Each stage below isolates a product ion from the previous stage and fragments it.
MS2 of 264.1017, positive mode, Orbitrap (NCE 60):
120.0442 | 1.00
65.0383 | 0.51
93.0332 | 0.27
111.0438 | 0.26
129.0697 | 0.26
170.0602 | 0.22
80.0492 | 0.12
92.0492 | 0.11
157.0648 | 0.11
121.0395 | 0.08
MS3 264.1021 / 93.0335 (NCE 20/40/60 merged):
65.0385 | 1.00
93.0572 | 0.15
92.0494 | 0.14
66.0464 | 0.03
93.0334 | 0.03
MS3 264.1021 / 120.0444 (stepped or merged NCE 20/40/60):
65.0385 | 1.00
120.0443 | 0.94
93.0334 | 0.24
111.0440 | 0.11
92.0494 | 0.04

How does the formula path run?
C17H14NO2+, minus C11H9NO gives C6H5O+
C17H14NO2+, minus C10H8O gives C7H6NO+
Which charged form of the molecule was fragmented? [M+H]+. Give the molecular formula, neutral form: C17H13NO2. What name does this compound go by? HAMNO. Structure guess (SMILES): Oc1ccccc1N=Cc1c(O)ccc2ccccc12.
